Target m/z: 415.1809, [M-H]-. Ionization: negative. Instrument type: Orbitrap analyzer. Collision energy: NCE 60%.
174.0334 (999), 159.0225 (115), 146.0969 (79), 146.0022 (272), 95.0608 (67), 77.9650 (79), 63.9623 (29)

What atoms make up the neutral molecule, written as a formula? C21H28N4O3S. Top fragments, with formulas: 146.0969 C10H12N-, 146.0022 C3H4N3O2S-, 77.9650 NO2S-. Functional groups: amide; sulfonamide; benzene ring; piperidine; imidazole. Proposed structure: CCn1cnc(S(=O)(=O)N2CCC(C(=O)Nc3cccc4c3CCCC4)CC2)c1.
